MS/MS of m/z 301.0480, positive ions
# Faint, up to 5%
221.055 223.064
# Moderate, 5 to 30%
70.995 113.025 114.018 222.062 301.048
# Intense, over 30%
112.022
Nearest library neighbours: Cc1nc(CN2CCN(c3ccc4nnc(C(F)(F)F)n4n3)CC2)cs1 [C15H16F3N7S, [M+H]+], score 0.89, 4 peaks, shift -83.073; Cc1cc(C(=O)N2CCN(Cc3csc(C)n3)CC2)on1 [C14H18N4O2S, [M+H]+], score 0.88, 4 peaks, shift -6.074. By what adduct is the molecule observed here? [M+H]+. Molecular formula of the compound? C12H13FN2O2S2. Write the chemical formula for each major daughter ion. 222.062 C11H11FN2S+, 221.055 C11H10FN2S+, 112.022 C5H6NS+. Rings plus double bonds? 7. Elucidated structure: Cc1nc(CN(c2ccc(F)cc2)S(C)(=O)=O)cs1. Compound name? N-(4-fluorophenyl)-N-[(2-methyl-1,3-thiazol-4-yl)methyl]methanesulfonamide. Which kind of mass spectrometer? Bruker timsTOF Pro 2. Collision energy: stepped 20/40/60 eV. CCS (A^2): 161.8.
